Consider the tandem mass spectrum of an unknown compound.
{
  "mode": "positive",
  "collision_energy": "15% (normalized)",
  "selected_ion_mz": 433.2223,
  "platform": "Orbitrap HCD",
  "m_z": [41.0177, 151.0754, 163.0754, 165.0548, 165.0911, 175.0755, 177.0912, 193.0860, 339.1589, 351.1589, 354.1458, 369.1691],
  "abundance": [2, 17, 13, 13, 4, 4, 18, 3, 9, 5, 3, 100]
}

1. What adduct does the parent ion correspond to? [M+H]+
2. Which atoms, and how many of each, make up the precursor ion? C24H33O7+
3. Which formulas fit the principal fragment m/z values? 369.1691 C22H25O5+; 351.1589 C22H23O4+; 339.1589 C21H23O4+; 177.0912 C11H13O2+; 165.0911 C10H13O2+; 165.0548 C9H9O3+; 163.0754 C10H11O2+; 151.0754 C9H11O2+
4. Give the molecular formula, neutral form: C24H32O7
5. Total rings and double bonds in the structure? 9
6. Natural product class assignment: Shikimates and Phenylpropanoids > Lignans
7. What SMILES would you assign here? O(C)CC(Cc1ccc(OC)c(OC)c1)C(COC)Cc1cc(OC)c2c(c1)OCO2
8. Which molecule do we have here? Niranthin
9. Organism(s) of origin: Phyllanthus niruri, Phyllanthus urinaria, Phyllanthus virgatus, Phyllanthus amarus
